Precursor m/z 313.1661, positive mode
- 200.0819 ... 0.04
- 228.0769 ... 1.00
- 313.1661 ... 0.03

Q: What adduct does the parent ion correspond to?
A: [M+H]+
Q: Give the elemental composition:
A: C17H20N4O2
Q: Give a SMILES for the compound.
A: Cc1nc(-c2cccnc2)[nH]c(=O)c1CC(=O)NC(C)C1CC1
Q: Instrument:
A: Orbitrap ID-X
Q: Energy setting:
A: 20% (normalized)
